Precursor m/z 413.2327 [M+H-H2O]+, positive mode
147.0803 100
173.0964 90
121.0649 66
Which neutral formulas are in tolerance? C25H34O6 (+1.0 ppm), C23H36F2O3S (+1.5 ppm), C20H35ClF4N2O (-3.3 ppm), C16H39N4O5PS (-4.4 ppm), C14H27F5N10 (+4.5 ppm); 53 CHNOPSFCl formulas within 5 ppm
Formula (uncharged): C25H34O6
So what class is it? Steroids and steroid derivatives / Hydroxysteroids
Structural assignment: CCCC1OC2CC3C4CCC5=CC(=O)C=CC5(C)C4C(O)CC3(C)C2(C(=O)CO)O1
Identify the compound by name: budesonide
Instrument: Orbitrap ID-X
CE: NCE 20/30/60 merged
